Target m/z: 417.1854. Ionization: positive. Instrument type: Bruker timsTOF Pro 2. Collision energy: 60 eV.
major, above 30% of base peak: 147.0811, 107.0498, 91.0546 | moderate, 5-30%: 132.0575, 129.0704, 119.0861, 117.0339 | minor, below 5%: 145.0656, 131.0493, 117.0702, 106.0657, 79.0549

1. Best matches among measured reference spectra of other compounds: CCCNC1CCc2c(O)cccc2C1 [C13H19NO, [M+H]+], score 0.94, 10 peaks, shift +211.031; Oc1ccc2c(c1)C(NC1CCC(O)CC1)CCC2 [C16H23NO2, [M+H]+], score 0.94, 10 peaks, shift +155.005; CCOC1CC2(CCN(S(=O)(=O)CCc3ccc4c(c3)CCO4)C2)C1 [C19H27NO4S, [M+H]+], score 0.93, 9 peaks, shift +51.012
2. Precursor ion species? [M+H]+
3. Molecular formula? C22H28N2O4S
4. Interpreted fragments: 147.0811 C10H11O+; 132.0575 C9H8O+; 129.0704 C10H9+; 119.0861 C9H11+; 117.0339 C8H5O+; 107.0498 C7H7O+; 91.0546 C7H7+; 79.0549 C6H7+
5. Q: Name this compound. 3-(diethylsulfamoyl)-N-(5-hydroxy-1,2,3,4-tetrahydronaphthalen-1-yl)-4-methylbenzamide
6. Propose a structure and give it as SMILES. c1ccc(O)c2c1C(NC(=O)c1ccc(C)c(S(=O)(=O)N(CC)CC)c1)CCC2
